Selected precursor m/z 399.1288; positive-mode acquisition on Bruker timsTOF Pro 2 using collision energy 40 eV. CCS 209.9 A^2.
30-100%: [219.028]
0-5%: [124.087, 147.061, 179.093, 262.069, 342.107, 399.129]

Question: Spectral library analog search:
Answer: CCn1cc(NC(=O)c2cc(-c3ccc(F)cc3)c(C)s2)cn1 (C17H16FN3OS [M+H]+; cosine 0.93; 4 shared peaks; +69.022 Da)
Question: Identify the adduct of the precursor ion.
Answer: [M+H]+
Question: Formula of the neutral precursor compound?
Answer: C20H19FN4O2S
Question: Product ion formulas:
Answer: 219.028 C12H8FOS+
Question: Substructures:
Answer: amide; lactam; benzene ring; piperazine; thiophene; pyrazole; aryl fluoride
Question: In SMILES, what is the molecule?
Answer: Cc1sc(C(=O)N2CCN(c3cnn(C)c3)C(=O)C2)cc1-c1ccc(F)cc1
